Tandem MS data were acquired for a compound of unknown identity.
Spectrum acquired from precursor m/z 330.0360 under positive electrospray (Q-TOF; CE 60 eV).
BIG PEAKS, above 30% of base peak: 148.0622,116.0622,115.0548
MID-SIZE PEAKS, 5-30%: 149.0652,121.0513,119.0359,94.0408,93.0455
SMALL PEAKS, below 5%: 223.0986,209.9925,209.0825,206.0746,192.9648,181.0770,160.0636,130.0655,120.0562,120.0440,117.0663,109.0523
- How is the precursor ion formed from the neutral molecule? [M+H]+
- What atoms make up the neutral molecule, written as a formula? C14H12BrN5
- Tentative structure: Brc1cccc2c1CN(c1ncnc3[nH]ncc13)CC2
